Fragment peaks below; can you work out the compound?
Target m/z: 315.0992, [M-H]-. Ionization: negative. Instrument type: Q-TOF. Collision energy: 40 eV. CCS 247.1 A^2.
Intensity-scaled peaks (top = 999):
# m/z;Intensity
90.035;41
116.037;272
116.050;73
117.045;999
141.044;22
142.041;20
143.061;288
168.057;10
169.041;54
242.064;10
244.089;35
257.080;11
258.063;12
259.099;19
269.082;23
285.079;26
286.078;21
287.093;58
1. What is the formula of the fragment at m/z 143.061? C9H7N2-
2. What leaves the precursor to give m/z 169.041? C7H6N4
3. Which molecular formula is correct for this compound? C17H12N6O
4. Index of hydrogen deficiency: 15
5. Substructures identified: amide, benzene ring, pyridine
6. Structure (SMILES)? n1cc(NC(=O)c2cccc(-n3cnnn3)c2)cc2ccccc12
7. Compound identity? N-(quinolin-3-yl)-3-(1H-1,2,3,4-tetrazol-1-yl)benzamide
